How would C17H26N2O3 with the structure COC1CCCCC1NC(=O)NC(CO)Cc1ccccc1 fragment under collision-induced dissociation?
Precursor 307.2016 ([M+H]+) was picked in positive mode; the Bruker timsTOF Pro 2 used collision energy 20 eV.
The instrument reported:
# >30%
152.108 [C9H14NO+] 130.123 [C7H16NO+]
# 5-30%
307.203 [C17H27N2O3+] 117.070 [C9H9+] 113.097 [C7H13O+] 98.097 [C6H12N+] 81.070 [C6H9+]
# <5%
275.176 [C16H23N2O2+] 91.055 [C7H7+]
